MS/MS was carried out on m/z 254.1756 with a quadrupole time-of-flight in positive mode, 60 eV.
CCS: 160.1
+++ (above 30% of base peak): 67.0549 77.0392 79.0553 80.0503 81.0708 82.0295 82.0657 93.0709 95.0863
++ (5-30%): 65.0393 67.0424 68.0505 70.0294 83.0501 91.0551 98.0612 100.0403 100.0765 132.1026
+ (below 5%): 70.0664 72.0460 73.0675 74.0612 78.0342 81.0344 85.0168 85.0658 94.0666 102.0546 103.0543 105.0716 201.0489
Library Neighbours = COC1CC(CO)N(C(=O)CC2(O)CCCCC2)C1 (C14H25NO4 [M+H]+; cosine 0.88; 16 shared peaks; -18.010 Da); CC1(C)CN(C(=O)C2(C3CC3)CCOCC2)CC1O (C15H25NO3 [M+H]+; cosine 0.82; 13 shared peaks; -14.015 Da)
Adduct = [M+H]+
Formula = C14H23NO3
Fragments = 95.0863 C7H11+; 82.0657 C5H8N+; 82.0295 C4H4NO+; 81.0708 C6H9+; 80.0503 C5H6N+; 79.0553 C6H7+; 77.0392 C6H5+; 67.0549 C5H7+
Smiles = COC1CC(CO)N(C(=O)CC2=CCCCC2)C1
